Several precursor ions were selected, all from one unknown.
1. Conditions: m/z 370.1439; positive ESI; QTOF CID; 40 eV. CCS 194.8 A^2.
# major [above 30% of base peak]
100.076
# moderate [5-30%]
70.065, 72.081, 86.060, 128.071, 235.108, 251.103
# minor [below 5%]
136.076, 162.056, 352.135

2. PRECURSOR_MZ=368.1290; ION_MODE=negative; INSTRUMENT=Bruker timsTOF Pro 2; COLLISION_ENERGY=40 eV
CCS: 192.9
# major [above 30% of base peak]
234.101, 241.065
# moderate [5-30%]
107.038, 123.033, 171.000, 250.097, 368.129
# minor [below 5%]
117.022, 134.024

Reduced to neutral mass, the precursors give 369.1366 from 370.1439 as [M+H]+, 369.1363 from 368.1290 as [M-H]-.
1. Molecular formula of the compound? C16H23N3O5S
2. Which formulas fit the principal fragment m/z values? from the [M+H]+ precursor, 235.108 C12H15N2O3+, 128.071 C6H10NO2+, 100.076 C5H10NO+, 86.060 C4H8NO+, 70.065 C4H8N+
3. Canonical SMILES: CN1CCOC(C(=O)Nc2cc(S(=O)(=O)N3CCCC3)ccc2O)C1
